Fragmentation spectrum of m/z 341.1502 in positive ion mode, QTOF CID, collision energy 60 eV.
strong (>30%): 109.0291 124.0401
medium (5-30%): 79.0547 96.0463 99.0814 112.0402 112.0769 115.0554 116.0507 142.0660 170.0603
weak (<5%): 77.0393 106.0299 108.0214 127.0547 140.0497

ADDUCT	[M+H]+
FORMULA	C19H20N2O4
GROUPS	amide, nitrile, benzene ring, furan
SMILES	CC(NC(=O)c1occc1COc1cccc(C#N)c1)C1CCCO1
